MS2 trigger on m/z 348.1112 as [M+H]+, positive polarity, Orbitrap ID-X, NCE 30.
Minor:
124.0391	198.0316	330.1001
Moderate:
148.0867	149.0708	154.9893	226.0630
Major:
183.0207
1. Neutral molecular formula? C17H18ClN3O3
2. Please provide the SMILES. c1(OCC)ccc(C(=O)NCCNC(=O)c2ccccn2)cc1Cl
